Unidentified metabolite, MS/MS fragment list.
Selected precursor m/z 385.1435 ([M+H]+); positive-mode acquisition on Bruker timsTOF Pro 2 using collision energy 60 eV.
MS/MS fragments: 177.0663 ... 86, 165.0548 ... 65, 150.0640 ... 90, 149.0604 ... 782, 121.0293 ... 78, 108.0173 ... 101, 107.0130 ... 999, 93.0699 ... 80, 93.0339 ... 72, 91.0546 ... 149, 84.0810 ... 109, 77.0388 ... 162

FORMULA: C17H24N2O6S
SMILES: CN(CC(=O)N1CCCC1CO)S(=O)(=O)c1ccc2c(c1)OCCCO2
